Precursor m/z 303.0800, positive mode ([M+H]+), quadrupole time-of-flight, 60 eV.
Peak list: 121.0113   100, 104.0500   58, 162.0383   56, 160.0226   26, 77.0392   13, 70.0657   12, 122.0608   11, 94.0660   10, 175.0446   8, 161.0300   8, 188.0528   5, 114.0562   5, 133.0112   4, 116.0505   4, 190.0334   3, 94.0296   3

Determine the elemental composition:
C15H14N2O3S
Compound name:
(2R)-1-(2-phenyl-1,3-thiazole-5-carbonyl)pyrrolidine-2-carboxylic acid
Please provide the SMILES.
O=C(O)C1CCCN1C(=O)c1cnc(-c2ccccc2)s1
